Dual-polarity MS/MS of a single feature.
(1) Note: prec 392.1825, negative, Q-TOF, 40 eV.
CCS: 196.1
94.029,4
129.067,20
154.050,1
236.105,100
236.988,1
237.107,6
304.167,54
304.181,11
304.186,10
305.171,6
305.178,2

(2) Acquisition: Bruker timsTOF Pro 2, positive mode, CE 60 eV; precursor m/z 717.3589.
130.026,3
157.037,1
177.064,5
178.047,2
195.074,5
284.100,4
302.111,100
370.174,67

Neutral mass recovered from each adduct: 347.1843 from 392.1825 as [M+HCOO]-, 347.1848 from 717.3589 as [2M+Na]+.
Formula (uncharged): C18H25N3O4. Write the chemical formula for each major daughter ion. from the [2M+Na]+ precursor, 370.174 C18H25N3NaO4+; 302.111 C13H17N3NaO4+; 284.100 C13H15N3NaO3+; 195.074 C7H12N2NaO3+; 177.064 C7H10N2NaO2+. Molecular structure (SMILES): CC(=O)N1CCOCC1C(=O)NCc1cccnc1OC1CCCC1.
